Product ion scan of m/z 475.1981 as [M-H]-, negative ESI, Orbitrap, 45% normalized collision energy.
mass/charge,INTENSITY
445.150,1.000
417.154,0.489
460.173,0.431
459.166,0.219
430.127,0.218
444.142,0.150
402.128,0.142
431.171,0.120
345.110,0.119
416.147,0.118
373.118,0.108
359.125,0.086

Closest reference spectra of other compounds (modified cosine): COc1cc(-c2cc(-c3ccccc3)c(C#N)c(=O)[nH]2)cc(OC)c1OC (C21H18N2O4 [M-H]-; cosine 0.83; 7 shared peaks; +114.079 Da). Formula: C26H28N4O5. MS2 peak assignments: 460.173 C25H24N4O5-; 459.166 C25H23N4O5-; 445.150 C24H21N4O5-; 444.142 C24H20N4O5-; 417.154 C23H21N4O4-. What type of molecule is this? Phenylpyridines. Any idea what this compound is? 6-(3,4-dimethoxyphenyl)-3-(4-methoxyphenyl)-N-(3-methoxypropyl)-2H-pyrazolo[3,4-b]pyridine-4-carboxamide. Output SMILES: COCCCNC(=O)c1cc(-c2ccc(OC)c(OC)c2)nc2n[nH]c(-c3ccc(OC)cc3)c12.
